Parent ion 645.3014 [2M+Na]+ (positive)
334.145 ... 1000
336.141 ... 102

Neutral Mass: 311.1555
Formula: C16H25NO3S
Fragments: 334.145 C16H25NNaO3S+
Instrument: Bruker timsTOF Pro 2
Collision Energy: 40 eV
Ccs: 258.8
